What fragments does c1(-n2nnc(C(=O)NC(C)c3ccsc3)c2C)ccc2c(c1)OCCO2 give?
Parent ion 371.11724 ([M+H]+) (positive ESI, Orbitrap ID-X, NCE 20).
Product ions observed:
111.02626 | 100 C6H7S+ / 188.07080 | 2 / 190.08638 | 12 / 216.06578 | 15 / 261.09836 | 81 C12H13N4O3+ / 262.08246 | 31
